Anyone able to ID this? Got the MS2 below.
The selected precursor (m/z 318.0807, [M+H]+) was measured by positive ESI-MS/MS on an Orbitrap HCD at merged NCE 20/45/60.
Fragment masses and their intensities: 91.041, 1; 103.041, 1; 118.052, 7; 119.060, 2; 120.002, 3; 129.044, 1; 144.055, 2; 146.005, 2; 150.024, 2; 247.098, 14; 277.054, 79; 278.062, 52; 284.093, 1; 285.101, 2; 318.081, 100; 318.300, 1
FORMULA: C17H11N5S
SMILES: N#CCSc1nc2ccccc2c2nc(-c3ccccc3)nn12
